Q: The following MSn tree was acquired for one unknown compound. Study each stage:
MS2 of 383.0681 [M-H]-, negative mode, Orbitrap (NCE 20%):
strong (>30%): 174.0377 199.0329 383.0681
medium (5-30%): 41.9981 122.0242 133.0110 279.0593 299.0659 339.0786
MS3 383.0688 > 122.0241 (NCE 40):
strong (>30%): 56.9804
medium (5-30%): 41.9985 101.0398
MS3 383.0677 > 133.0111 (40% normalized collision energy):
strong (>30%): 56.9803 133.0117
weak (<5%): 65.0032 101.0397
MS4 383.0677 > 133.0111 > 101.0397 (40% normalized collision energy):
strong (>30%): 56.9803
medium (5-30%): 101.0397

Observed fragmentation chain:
C17H14F3N2O3S- -(C11H10F3NOS)-> C6H4NO2-
C17H14F3N2O3S- -(C12H11FN2OS)-> C5H3F2O2-
1. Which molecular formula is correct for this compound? C17H15F3N2O3S
2. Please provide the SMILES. Cc1nc(-c2ccccc2)c(C(=O)N2CC(C(=O)O)C(C(F)(F)F)C2)s1
